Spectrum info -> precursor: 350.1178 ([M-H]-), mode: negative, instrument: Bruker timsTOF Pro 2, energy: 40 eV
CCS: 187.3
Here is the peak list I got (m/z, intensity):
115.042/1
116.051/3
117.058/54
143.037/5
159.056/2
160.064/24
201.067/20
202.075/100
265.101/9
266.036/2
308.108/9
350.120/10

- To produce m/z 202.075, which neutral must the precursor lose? C5H10NO2S
- Composition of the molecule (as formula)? C16H21N3O4S
- Anyone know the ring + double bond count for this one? 8
- Report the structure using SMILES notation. N1(S(=O)(=O)Nc2ccc(C3CC(=O)NC(=O)C3)cc2)CCC(C)C1
